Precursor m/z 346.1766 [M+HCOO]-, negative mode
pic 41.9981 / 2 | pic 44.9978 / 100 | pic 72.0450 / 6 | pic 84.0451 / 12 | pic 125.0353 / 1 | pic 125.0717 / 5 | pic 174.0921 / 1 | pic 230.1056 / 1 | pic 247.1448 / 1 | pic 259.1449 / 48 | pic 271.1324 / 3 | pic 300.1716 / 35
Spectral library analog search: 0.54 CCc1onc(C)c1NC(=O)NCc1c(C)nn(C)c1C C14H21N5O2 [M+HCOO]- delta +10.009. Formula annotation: C17H23N3O2. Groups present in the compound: urea; benzene ring. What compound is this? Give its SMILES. CCc1onc(C)c1NC(=O)NC(C)c1cc(C)cc(C)c1. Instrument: Orbitrap ID-X. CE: 20% (normalized).
